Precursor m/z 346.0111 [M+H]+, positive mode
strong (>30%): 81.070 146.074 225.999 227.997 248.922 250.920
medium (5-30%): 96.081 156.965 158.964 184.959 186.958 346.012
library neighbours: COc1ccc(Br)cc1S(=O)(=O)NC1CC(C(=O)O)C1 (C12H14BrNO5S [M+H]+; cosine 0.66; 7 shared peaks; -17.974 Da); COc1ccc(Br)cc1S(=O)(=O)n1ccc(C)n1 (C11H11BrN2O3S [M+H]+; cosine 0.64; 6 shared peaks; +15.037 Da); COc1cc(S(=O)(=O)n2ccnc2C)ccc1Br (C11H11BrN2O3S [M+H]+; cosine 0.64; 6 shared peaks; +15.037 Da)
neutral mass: 345.0034
formula: C13H16BrNO3S
precursor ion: C13H17BrNO3S+
fragments: 248.922 C7H6BrO3S+, 96.081 C6H10N+, 81.070 C6H9+
rdbe: 6
groups: methoxy, sulfonamide, benzene ring, aryl bromide
smiles: C=CCN(CC=C)S(=O)(=O)c1cc(Br)ccc1OC
instrument: Bruker timsTOF Pro 2
collision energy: 20 eV
ccs: 160.5
